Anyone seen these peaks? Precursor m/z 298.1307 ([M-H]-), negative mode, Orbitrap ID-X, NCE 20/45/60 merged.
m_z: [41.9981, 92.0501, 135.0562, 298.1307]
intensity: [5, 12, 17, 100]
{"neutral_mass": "299.1382", "formula": "C15H17N5O2", "rdbe": "10", "smiles": "Cn1nnc2c1CC(C(=O)Nc1ccc(C(N)=O)cc1)CC2"}
